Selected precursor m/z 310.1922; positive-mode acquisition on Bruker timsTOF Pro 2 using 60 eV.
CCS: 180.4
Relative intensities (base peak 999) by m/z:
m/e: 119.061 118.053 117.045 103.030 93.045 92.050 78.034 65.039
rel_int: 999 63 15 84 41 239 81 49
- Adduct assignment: [M+H]+
- neutral_monoisotopic_mass: 309.1841
- Which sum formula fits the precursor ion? C19H24N3O+
- What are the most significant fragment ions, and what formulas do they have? 119.061 C7H7N2+; 103.030 C6H3N2+; 92.050 C6H6N+
- Identify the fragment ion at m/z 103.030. C6H3N2+
- For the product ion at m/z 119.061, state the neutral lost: C12H17NO
- Top-ranked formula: C19H23N3O
- What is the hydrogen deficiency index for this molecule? 10
- Functional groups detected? alcohol, tertiary amine, nitrile, benzene ring, pyrrolidine
- Candidate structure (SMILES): c1ccc(CC2(CO)CCCN2Cc2cc(C#N)n(C)c2)cc1
